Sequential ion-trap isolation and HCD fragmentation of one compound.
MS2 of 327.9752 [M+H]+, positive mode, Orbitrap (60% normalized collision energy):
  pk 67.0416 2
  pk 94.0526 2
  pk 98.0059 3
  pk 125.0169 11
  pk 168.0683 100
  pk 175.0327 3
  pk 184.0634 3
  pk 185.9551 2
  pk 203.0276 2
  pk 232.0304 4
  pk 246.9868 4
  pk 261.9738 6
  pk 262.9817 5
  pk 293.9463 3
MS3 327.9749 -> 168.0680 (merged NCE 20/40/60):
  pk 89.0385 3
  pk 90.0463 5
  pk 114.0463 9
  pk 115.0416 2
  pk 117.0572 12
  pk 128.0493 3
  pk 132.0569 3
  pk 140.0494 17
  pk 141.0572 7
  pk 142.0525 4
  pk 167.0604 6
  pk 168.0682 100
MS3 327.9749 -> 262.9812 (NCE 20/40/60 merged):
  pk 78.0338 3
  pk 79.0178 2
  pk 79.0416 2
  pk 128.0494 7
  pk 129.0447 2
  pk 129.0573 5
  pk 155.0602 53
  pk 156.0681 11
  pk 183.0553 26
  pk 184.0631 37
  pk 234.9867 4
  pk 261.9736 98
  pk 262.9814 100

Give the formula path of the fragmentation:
C11H11BrN3O2S+ -(BrH3NO2S)-> C11H8N2+
Question: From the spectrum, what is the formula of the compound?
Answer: C11H10BrN3O2S
Question: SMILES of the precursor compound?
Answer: NS(=O)(=O)c1cnccc1Nc1cccc(Br)c1
